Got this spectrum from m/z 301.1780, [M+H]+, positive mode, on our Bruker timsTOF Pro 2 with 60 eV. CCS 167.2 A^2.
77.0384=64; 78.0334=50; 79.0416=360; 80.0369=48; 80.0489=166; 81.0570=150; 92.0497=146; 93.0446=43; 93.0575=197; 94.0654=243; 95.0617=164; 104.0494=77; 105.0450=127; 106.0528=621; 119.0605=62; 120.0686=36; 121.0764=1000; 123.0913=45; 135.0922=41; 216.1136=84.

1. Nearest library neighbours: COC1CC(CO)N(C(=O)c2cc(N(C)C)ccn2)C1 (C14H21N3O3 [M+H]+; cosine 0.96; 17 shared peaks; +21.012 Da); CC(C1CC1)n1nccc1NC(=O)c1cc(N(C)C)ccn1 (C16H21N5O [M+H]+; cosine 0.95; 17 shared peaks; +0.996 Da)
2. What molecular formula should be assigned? C15H20N6O
3. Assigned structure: CN(C)c1ccnc(C(=O)N2CCCC2Cn2ccnn2)c1
